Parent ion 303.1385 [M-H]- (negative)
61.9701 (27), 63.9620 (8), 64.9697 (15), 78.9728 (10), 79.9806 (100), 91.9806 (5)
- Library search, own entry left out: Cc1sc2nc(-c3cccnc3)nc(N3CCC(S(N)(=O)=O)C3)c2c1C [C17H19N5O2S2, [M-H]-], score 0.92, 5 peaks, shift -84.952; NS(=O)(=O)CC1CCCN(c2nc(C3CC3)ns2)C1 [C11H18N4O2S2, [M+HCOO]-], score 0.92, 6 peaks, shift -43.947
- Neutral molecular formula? C13H24N2O4S
- Annotated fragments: 79.9806 H2NO2S-, 78.9728 HNO2S-, 64.9697 HO2S-, 63.9620 O2S-, 61.9701 NOS-
- Notes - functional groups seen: amide; methoxy; sulfonamide; pyrrolidine
- Can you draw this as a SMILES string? COCC1(C(=O)N2CC(C)C(CS(N)(=O)=O)C2)CCC1
- Title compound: rac-[(3R,4R)-1-[1-(methoxymethyl)cyclobutanecarbonyl]-4-methylpyrrolidin-3-yl]methanesulfonamide
- Instrument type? Orbitrap ID-X
- Energy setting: 45% (normalized)
